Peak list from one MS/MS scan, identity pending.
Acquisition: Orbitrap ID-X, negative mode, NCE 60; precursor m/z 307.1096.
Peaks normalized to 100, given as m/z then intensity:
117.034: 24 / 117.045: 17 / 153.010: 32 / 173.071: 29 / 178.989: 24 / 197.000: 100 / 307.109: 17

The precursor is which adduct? [M-H]-. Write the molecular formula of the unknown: C17H21ClO3. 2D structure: O=C(C=Cc1ccc(Cl)c(O)c1)OCCC1CCCCC1.
